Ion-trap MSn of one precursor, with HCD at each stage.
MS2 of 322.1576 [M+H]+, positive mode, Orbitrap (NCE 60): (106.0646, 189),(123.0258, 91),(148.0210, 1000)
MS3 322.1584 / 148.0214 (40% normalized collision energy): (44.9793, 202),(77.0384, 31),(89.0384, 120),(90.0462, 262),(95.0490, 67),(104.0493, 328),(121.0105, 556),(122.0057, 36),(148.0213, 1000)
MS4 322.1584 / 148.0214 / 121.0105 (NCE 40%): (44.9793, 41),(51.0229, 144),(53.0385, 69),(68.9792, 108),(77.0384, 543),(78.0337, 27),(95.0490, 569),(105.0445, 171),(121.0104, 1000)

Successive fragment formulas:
C16H24N3O2S+, minus C8H18N2O2 gives C8H6NS+, minus CHN gives C7H5S+
{"formula": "C16H23N3O2S", "smiles": "CCCC(=O)NC(=S)Nc1ccc(CN2CCOCC2)cc1"}
